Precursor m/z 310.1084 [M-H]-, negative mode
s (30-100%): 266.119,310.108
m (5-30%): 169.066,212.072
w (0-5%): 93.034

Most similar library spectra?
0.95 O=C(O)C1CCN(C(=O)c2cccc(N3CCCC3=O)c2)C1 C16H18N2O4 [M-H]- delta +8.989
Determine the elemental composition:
C18H17NO4
Precursor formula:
C18H16NO4-
Which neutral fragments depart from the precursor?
CO2 (carbon dioxide) to 266.119
Candidate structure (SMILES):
c1ccc(C(=O)N2CCC(C(=O)O)C2)cc1Oc1ccccc1
Instrument:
Bruker timsTOF Pro 2
Collision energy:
20 eV
Collision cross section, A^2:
246.8
